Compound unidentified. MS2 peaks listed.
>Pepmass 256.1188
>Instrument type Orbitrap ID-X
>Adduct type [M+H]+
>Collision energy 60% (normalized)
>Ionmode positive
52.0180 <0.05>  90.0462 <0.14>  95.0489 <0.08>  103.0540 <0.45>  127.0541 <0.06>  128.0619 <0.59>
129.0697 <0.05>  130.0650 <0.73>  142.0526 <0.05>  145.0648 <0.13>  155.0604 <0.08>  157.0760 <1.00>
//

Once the [M+H]+ adduct is accounted for, M = 256.1188 - 1.0073 = 255.1115 Da.
5 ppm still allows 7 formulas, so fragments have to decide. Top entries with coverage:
C13H21NS2 -0.1 ppm, 19%
C13H13N5O -1.9 ppm, 100%
C8H13F4N5 +3.2 ppm, 77%
C12H17NO5 +3.3 ppm, 21%
C13H13N5O accounts for the largest share of fragment intensity and is selected (-1.9 ppm, RDBE 10).
Interpretation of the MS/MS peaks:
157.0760 C10H9N2+, loss of C3H5N3O
155.0604 C10H7N2+, loss of C3H7N3O
142.0526 C9H6N2+, loss of C4H8N3O
90.0462 C7H6+, loss of C6H8N5O
52.0180 C3H2N+, loss of C10H12N4O
Formula C13H13N5O - structure OCc1cn(Cc2ccc(-n3cccn3)cc2)nn1.
